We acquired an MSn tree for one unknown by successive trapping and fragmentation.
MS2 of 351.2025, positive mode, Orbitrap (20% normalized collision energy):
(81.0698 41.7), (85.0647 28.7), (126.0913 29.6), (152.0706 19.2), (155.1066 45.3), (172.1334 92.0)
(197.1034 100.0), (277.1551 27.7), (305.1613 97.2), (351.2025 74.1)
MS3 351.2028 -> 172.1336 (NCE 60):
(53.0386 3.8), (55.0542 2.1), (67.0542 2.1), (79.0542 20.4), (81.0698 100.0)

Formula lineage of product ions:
C17H27N4O4+ -(C8H9N3O2)-> C9H18NO2+
Q: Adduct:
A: [M+H]+
Q: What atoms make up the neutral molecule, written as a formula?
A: C17H26N4O4
Q: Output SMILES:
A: CCOC(=O)C1CCC(NC(=O)c2cn(C3CCOCC3)nn2)CC1
